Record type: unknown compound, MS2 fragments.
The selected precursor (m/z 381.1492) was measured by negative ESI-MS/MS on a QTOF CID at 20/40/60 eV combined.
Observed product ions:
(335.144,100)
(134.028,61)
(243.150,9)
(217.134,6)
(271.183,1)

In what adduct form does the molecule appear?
[M+HCOO]-
Neutral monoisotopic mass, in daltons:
336.1508
PRECURSOR_FORMULA:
C18H25N2O5S-
Label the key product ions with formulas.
335.144 C17H23N2O3S-; 243.150 C15H19N2O-; 217.134 C13H17N2O-; 134.028 C4H8NO2S-
Peak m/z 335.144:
C17H23N2O3S-
Neutral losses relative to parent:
CH2O2 (formic acid from the adduct) to 335.144
Which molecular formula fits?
C17H24N2O3S
What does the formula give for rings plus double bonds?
7
Functional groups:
sulfone; urea; benzene ring
Inferred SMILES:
CC1(CNC(=O)N2CCS(=O)(=O)CC2)CCCc2ccccc21
